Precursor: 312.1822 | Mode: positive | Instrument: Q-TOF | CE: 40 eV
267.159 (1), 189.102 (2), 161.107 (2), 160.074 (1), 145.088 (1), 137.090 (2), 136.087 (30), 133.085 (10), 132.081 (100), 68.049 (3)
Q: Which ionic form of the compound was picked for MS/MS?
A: [M+H]+
Q: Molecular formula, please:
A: C17H21N5O
Q: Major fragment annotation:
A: 136.087 C7H10N3+, 132.081 C9H10N+
Q: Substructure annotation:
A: amide; tertiary amine; benzene ring
Q: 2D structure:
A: Cn1c(CN2CCc3ccccc3C2C(N)=O)nnc1C1CC1
